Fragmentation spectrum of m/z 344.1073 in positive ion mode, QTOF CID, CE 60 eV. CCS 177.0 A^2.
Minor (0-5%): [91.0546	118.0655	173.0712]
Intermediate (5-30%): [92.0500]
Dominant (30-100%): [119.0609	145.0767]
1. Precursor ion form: [M+H]+
2. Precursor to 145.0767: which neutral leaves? C8H9NO3S
3. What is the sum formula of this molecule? C17H17N3O3S
4. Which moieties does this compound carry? amide; benzene ring; pyridine; imidazole
5. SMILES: Cc1cccn2cc(CC(=O)Nc3ccccc3S(C)(=O)=O)nc12
